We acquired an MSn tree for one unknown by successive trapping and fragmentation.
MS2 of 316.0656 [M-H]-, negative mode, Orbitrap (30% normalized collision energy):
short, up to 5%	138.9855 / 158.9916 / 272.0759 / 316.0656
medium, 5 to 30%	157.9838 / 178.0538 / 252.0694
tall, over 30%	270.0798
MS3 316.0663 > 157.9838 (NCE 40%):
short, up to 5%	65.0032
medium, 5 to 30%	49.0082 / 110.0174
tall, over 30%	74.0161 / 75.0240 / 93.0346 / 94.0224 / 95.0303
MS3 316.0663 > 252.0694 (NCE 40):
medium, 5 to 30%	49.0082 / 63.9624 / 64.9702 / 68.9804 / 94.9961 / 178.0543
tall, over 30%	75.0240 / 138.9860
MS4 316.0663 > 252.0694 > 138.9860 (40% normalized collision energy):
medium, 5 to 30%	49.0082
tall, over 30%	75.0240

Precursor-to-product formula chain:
C13H15FNO5S- -(C7H12NO3)-> C6H3FO2S-
C13H15FNO5S- -(CHFO2)-> C12H14NO3S- -(C6H11NO)-> C6H3O2S-
1. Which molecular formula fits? C13H16FNO5S
2. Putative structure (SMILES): COC1CCN(S(=O)(=O)c2ccc(C(=O)O)cc2F)CC1
